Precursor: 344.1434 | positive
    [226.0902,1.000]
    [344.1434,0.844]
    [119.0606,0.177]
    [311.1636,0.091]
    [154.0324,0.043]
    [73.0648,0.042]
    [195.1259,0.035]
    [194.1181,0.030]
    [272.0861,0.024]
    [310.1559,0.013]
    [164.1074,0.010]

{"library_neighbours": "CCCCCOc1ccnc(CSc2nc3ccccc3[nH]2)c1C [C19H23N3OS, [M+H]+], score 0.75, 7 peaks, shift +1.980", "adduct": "[M+H]+", "neutral_mass": "343.1354", "formula": "C18H21N3O2S", "fragments": "226.0902 C11H16NO2S+; 195.1259 C11H17NO2+; 194.1181 C11H16NO2+; 154.0324 C7H8NOS+; 119.0606 C7H7N2+; 73.0648 C4H9O+", "class": "Organoheterocyclic compounds / Benzimidazoles", "groups": "methoxy; thioether; benzene ring; pyridine; imidazole", "smiles": "COCCCOc1ccnc(CSc2nc3ccccc3[nH]2)c1C", "instrument": "Orbitrap ID-X", "collision_energy": "NCE 20"}
